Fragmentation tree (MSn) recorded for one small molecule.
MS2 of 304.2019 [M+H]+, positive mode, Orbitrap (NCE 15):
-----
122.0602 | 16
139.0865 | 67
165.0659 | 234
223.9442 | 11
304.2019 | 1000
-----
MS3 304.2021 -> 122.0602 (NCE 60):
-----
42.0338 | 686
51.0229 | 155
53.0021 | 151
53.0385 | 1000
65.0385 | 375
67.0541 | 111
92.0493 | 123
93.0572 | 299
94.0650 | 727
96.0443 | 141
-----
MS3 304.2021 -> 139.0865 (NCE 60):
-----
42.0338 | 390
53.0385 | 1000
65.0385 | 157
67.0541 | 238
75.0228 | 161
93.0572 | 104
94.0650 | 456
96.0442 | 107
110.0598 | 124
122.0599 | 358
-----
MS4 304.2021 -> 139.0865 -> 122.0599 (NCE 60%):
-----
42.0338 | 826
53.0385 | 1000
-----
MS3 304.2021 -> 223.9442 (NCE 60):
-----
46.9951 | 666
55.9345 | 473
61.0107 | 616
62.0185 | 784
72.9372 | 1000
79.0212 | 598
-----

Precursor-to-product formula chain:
C17H26N3O2+ -(C10H18N2O)-> C7H8NO+
C17H26N3O2+ -(C10H15NO)-> C7H11N2O+ -(H3N)-> C7H8NO+
Q: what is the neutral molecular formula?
C17H25N3O2
Assigned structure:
c1nccc(OC)c1CNC(=O)NC1CC1C1CCCCC1
